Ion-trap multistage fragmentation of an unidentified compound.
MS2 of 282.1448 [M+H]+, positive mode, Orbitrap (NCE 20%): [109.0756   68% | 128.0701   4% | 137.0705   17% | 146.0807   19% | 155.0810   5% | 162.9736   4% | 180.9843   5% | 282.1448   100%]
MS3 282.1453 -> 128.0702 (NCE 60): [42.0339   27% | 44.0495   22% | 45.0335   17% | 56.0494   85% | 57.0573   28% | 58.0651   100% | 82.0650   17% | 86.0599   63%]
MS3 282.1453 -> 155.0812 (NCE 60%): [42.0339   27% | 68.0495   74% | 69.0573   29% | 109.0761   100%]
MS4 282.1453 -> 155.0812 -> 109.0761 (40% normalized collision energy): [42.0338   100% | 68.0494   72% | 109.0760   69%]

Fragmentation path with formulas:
C13H20N3O4+ -(C7H10N2O2)-> C6H10NO2+
Write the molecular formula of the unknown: C13H19N3O4
Predicted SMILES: Cc1n[nH]c(C)c1CC(=O)N1CCOC(CC(=O)O)C1
